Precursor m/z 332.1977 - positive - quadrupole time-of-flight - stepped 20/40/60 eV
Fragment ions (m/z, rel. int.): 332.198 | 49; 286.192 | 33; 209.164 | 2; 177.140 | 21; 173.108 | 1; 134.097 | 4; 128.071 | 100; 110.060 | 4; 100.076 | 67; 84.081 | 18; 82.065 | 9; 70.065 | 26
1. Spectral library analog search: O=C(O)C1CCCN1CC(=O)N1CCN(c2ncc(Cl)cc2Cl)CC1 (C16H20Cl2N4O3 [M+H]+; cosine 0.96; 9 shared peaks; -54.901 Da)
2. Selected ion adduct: [M+H]+
3. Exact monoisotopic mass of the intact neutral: 331.1896
4. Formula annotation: C18H25N3O3
5. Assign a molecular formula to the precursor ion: C18H26N3O3+
6. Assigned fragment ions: 286.192 C17H24N3O+, 177.140 C11H17N2+, 128.071 C6H10NO2+, 110.060 C6H8NO+, 100.076 C5H10NO+, 84.081 C5H10N+, 82.065 C5H8N+, 70.065 C4H8N+
7. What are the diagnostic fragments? 70.065 = pyrrolinium (proline/pyrrolidine immonium)
8. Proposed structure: Cc1cccc(N2CCN(C(=O)CN3CCCC3C(=O)O)CC2)c1
